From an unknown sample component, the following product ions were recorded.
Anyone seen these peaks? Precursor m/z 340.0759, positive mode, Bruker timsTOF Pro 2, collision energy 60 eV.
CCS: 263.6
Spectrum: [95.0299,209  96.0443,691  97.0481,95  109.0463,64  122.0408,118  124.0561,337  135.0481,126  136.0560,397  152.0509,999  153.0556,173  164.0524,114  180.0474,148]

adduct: [M+H]+
formula: C14H14FN3O4S
smiles: Cc1cnc(CNS(=O)(=O)c2cc3c(cc2F)NC(=O)CC3)o1
